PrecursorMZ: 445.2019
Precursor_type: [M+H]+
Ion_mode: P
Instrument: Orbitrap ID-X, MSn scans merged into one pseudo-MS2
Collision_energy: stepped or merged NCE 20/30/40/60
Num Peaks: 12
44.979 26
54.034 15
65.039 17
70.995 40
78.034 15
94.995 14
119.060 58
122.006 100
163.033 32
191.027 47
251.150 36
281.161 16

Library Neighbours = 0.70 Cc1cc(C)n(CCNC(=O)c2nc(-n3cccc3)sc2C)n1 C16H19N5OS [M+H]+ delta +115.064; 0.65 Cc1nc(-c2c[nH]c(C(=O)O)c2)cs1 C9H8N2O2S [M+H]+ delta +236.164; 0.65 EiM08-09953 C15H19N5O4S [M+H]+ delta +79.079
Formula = C21H28N6O3S
Rdbe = 11
Smiles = CCn1c(C2CCN(C(=O)c3sc(-n4cccc4)nc3C)CC2)nn(CCOC)c1=O
